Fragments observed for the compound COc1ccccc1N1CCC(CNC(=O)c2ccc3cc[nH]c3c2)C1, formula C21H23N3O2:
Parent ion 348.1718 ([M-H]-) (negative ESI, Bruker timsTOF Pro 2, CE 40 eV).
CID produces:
107.038	3	C6H5NO-
108.045	5	C6H6NO-
115.042	8	C8H5N-
116.050	11	C8H6N-
118.030	2	C7H4NO-
159.055	13	C9H7N2O-
160.076	23	C10H10NO-
171.056	100	C10H7N2O-
173.073	2	C10H9N2O-
197.071	2	C12H9N2O-
199.088	34	C12H11N2O-
240.115	6	C14H14N3O-
348.173	12	C21H22N3O2-
